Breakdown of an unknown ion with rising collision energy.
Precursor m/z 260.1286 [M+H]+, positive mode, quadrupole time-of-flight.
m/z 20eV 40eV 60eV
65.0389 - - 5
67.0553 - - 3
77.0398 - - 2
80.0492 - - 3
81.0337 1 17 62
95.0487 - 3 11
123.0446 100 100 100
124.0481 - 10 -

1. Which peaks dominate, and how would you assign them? 123.0446 C7H7O2+, 95.0487 C6H7O+, 81.0337 C5H5O+
2. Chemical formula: C15H17NO3
3. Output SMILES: CCOc1ccccc1NC(=O)c1cc(C)oc1C
